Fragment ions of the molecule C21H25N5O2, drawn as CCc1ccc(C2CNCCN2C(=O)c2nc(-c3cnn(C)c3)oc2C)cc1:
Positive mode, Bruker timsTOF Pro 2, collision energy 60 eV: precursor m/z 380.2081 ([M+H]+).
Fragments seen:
(93.045 7)
(108.057 6)
(109.040 11)
(109.077 3)
(117.071 2)
(120.056 100)
(130.065 2)
(134.072 4)
(147.067 42)
(148.052 22)
(161.083 18)
(162.067 25)
(189.078 84)
(190.067 25)
(233.104 5)
CCS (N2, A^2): 202.4
